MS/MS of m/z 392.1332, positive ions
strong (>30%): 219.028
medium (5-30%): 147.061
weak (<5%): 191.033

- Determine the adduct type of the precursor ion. [M+H]+
- Formula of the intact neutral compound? C20H22FNO4S
- Fragment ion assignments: 219.028 C12H8FOS+
- Canonical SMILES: Cc1sc(C(=O)N(CCC(=O)O)C2CCOCC2)cc1-c1ccc(F)cc1
- Identified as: 3-{1-[4-(4-fluorophenyl)-5-methylthiophen-2-yl]-N-(oxan-4-yl)formamido}propanoic acid
- Which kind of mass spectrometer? Bruker timsTOF Pro 2
- Which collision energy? 40 eV
- Collision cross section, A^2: 194.3
